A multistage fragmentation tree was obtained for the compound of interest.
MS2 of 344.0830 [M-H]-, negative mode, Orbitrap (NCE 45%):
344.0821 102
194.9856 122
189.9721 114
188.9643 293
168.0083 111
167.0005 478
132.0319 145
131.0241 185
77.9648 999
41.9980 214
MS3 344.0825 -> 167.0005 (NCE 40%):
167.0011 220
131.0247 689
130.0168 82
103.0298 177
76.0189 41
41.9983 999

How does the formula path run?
C14H19ClN3O3S- -(C7H15NO2S)-> C7H4ClN2O-
Give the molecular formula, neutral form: C14H20ClN3O3S
Proposed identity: clopamide
What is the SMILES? CC1CCCC(C)N1NC(=O)c1ccc(Cl)c(S(N)(=O)=O)c1
